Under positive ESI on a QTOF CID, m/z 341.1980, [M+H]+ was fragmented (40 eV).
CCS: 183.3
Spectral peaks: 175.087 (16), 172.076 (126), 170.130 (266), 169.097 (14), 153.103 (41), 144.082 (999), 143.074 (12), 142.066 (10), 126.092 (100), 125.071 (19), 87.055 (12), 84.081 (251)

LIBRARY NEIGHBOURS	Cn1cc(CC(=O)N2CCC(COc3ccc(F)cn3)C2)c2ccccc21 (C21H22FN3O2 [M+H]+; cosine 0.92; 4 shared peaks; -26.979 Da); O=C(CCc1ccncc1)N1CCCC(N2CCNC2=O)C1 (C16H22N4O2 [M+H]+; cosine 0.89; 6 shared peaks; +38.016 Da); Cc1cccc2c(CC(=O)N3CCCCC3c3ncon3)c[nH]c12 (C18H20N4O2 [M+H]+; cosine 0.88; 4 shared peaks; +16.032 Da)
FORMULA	C19H24N4O2
PRECURSOR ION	C19H25N4O2+
FRAGMENTS	172.076 C11H10NO+; 170.130 C8H16N3O+; 153.103 C8H13N2O+; 144.082 C10H10N+; 126.092 C7H12NO+; 84.081 C5H10N+
SMILES	Cc1ccc2c(CC(=O)N3CCC(N4CCNC4=O)CC3)c[nH]c2c1
